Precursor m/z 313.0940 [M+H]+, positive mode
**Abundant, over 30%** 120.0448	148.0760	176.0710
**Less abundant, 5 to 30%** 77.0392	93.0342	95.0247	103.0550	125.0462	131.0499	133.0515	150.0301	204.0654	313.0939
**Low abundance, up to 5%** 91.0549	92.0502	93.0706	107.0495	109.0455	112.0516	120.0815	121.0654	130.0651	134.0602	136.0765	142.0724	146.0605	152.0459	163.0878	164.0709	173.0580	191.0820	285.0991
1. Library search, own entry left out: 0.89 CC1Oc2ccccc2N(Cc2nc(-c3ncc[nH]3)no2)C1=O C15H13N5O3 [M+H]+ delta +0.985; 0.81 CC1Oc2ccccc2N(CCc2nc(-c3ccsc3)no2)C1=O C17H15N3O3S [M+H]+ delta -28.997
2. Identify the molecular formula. C15H12N4O4
3. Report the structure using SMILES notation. CC1Oc2ccccc2N(Cc2nc(-c3cocn3)no2)C1=O
4. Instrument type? Bruker timsTOF Pro 2
5. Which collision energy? stepped 20/40/60 eV
